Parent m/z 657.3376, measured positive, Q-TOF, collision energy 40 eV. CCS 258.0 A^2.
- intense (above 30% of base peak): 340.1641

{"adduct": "[2M+Na]+", "formula": "C17H23N3O3", "fragments": "340.1641 C17H23N3NaO3+"}
